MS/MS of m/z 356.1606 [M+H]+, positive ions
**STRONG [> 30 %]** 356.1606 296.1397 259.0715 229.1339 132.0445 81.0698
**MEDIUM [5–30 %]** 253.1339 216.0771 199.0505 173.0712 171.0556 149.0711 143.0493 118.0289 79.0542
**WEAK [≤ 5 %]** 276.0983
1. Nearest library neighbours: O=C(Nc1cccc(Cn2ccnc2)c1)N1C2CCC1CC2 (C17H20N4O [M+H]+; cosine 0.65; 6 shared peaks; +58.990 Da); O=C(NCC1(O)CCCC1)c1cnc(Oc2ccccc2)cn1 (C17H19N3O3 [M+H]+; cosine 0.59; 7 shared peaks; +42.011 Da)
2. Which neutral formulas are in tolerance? C19H21N3O4 (+0.3 ppm), C11H25N5O6S (+2.2 ppm), C14H30ClN3OS2 (+4.1 ppm), C18H26ClNO4 (-4.8 ppm); 29 CHNOPSFCl formulas within 5 ppm
3. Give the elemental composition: C19H21N3O4
4. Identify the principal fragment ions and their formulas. 296.1397 C17H18N3O2+; 259.0715 C13H11N2O4+; 81.0698 C6H9+
5. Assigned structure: COC(=O)Cc1cc(=O)n(-c2ccc(C(=O)N3C4CCC3CC4)cc2)[nH]1
6. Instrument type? Orbitrap ID-X
7. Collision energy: stepped or merged NCE 20/45/60
